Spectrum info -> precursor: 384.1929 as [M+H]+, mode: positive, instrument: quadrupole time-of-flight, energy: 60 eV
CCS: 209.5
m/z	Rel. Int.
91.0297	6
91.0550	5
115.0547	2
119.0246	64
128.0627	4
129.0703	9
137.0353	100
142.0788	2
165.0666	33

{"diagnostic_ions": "91.0550 = benzyl/tropylium", "formula": "C21H25N3O4", "groups": "amide; benzene ring; pyridine", "smiles": "C1(CC(NC(=O)C(=O)Nc2ccc(=O)n(CC)c2)c2ccccc2)CCOC1", "name": "N-(1-ethyl-6-oxo-1,6-dihydropyridin-3-yl)-N'-[2-(oxolan-3-yl)-1-phenylethyl]ethanediamide"}
